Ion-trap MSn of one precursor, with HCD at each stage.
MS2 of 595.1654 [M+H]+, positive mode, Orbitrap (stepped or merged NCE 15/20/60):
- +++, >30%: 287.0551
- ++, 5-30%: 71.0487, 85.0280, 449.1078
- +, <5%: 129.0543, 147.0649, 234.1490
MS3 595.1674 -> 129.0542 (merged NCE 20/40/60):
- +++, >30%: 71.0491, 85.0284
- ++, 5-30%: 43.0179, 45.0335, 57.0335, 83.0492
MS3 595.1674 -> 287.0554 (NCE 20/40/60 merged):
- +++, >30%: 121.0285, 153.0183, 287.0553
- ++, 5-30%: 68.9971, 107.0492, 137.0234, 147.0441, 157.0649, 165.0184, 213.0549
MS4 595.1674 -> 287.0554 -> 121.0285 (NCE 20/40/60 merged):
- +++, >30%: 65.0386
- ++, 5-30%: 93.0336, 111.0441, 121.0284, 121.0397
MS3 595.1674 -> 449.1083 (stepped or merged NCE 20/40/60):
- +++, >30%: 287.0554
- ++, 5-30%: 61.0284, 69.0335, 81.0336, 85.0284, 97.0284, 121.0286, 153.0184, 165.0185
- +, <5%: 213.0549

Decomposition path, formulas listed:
C27H31O15+ -(C21H22O12)-> C6H9O3+
C27H31O15+ -(C12H20O9)-> C15H11O6+ -(C8H6O4)-> C7H5O2+
C27H31O15+ -(C6H10O4)-> C21H21O11+
1. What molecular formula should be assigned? C27H30O15
2. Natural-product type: Shikimates and Phenylpropanoids; Flavonoids; Flavonols
3. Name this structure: Kaempferol-3-glucorhamnoside
4. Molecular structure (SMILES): c12c(O)cc(O)cc1oc(-c1ccc(O)cc1)c(OC1OC(CO)C(O)C(O)C1OC1OC(C)C(O)C(O)C1O)c2=O
5. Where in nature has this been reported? Ginkgo biloba, Clitoria ternatea, Allium ursinum, Mallotus metcalfianus, among others
